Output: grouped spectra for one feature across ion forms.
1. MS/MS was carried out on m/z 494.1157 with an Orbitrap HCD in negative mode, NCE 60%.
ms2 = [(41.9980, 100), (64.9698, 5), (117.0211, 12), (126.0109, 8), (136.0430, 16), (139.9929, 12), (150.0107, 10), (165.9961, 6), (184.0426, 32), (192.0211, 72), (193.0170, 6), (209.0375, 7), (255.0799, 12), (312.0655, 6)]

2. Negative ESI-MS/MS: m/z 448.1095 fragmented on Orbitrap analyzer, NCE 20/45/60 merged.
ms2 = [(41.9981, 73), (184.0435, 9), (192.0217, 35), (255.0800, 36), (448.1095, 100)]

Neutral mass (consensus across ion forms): 449.1175 from 494.1157 as [M+HCOO]-, 449.1168 from 448.1095 as [M-H]-
FORMULA	C21H24ClN3O4S
FRAGMENTS	from the [M+HCOO]- precursor, 193.0170 C9H6ClN2O-, 165.9961 C7H4NO2S-, 64.9698 HO2S-, 41.9980 CNO-
SMILES	CCN(CC)S(=O)(=O)c1ccc(C(=O)NC2CC(=O)N(c3ccc(Cl)cc3)C2)cc1
